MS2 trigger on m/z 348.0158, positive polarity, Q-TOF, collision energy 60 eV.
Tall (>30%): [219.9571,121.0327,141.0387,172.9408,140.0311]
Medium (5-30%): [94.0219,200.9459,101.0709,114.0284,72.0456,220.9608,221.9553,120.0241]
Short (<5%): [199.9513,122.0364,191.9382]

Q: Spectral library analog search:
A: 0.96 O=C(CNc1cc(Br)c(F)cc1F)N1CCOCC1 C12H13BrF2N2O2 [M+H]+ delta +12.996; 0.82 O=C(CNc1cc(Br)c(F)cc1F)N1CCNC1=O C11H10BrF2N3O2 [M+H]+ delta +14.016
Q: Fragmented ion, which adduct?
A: [M+H]+
Q: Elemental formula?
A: C12H12BrF2N3O2
Q: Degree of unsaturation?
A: 7
Q: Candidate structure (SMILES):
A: O=C1CN(C(=O)CNc2cc(Br)c(F)cc2F)CCN1
